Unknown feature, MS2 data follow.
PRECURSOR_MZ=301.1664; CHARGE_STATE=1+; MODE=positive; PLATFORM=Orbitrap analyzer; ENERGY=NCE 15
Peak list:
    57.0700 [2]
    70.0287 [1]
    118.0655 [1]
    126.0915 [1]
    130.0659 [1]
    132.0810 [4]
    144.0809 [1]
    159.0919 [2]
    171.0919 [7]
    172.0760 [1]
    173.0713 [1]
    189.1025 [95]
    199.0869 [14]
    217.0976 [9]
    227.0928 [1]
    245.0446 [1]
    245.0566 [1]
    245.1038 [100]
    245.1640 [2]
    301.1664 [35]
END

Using [M+H]+, the arithmetic 301.1664 - 1.0073 gives 300.1591 Da for M.
Searched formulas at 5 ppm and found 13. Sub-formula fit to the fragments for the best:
C9H20N10S -0.6 ppm, 48%
C8H22ClFN8O +0.7 ppm, 54%
C16H20N4O2 +1.7 ppm, 99%
Selected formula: C16H20N4O2 (error +1.7 ppm, RDBE 9).
Proposed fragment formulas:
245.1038 C12H13N4O2+, loss of butene (C4H8)
132.0810 C9H10N+, loss of C7H11N3O2
These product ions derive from CC(C)(C)n1cc(C(=O)N2CC(CO)c3ccccc32)nn1, molecular formula C16H20N4O2.
